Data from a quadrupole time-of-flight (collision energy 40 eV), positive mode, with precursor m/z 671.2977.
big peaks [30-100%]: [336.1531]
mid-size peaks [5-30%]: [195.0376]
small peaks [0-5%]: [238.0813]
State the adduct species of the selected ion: [2M+H]+
Which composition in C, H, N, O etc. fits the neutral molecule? C17H19F2N3O2
